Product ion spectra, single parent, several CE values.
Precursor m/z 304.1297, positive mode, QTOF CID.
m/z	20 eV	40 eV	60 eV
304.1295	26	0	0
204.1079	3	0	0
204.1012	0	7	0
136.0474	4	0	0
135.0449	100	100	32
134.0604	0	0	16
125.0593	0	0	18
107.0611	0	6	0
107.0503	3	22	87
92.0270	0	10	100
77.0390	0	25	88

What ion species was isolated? [M+H]+
Fragment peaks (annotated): 135.0449 C8H7O2+, 134.0604 C8H8NO+, 107.0503 C7H7O+, 77.0390 C6H5+
Neutral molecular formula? C15H17N3O4
Tentative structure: [nH]1cc(OC2COCC2NC(=O)c2cccc(OC)c2)cn1
